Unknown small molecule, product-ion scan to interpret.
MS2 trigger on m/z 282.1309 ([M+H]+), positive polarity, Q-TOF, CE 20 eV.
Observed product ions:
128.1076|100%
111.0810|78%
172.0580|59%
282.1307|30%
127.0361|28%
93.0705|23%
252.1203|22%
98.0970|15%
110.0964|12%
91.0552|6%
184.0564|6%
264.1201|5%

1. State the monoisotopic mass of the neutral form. 281.1227
2. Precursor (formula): C15H18F2NO2+
3. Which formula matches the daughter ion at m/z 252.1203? C14H16F2NO+
4. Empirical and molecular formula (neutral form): C15H17F2NO2
5. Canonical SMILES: O=C(Cc1cccc(F)c1F)NC1CC12CCOCC2
